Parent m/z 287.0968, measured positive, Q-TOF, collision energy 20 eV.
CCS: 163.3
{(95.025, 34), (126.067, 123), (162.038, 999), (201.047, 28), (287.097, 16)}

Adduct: [M+H]+
Neutral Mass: 286.0888
Formula: C14H14N4OS
Smiles: CC(c1nc2ccccc2s1)N(C)C(=O)c1cc[nH]n1
Name: N-[1-(1,3-benzothiazol-2-yl)ethyl]-N-methyl-1H-pyrazole-3-carboxamide
